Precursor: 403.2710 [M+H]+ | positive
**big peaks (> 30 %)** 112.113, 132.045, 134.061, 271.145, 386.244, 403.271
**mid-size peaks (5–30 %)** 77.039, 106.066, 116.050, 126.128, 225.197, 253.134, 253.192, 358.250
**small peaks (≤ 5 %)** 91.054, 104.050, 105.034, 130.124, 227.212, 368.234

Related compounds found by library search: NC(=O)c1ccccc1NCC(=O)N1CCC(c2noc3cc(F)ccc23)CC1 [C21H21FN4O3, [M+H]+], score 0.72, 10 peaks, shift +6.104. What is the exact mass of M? 402.2631. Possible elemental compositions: C22H34N4O3 (+1.6 ppm), C12H32F2N10O3 (+2.6 ppm), C19H38ClF3N2O (+3.1 ppm); 34 CHNOPSFCl formulas within 10 ppm. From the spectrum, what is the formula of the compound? C22H34N4O3. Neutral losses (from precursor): H3N (ammonia) to 386.244; CH3NO (formamide (or NH3 + CO)) to 358.250. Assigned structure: CC1CN(CCC2CCN(C(=O)CNc3ccccc3C(N)=O)CC2)CC(C)O1. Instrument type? Bruker timsTOF Pro 2. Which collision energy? 20/40/60 eV combined. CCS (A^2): 191.8.
